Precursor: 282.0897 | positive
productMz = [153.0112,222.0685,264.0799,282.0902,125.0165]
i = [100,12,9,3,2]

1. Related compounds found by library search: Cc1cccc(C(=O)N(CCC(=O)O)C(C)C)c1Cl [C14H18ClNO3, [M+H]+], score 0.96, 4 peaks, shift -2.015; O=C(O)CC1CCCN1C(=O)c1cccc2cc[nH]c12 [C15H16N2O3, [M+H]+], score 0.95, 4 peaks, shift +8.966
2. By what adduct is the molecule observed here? [M+H]+
3. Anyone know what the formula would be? C14H16ClNO3
4. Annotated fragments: 264.0799 C14H15ClNO2+; 222.0685 C12H13ClNO+; 153.0112 C8H6ClO+
5. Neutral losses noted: H2O (water) to 264.0799; C2H4O2 (acetic acid) to 222.0685
6. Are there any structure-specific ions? 125.0165 = chlorobenzyl
7. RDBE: 7
8. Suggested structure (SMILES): Cc1cc(Cl)ccc1C(=O)N1CCCC1CC(=O)O
9. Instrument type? Bruker timsTOF Pro 2
10. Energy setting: 20 eV
11. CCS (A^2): 161.1
